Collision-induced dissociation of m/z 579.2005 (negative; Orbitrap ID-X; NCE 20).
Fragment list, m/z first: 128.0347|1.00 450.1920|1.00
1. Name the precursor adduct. [M+Cl]-
2. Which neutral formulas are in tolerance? C29H36O10 (+0.5 ppm), C20H42Cl2N8OS2 (+2.0 ppm), C27H42Cl2N2O3S (+3.3 ppm), C25H41ClF3O5P (-3.9 ppm); 210 CHNOPSFCl formulas within 5 ppm
3. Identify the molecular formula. C29H36O10
4. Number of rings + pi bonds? 12
5. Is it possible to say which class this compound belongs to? Diterpenoids
6. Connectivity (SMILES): CC1(C)C2=C(C)C(O)CC1(O)C(OC(=O)c1ccccc1)C1C3(OC(C)=O)COC3CC(O)C1(C)C(=O)C2O
7. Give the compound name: 10-Deacetylbaccatin III
8. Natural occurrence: Taxus baccata, Taxus wallichiana and others
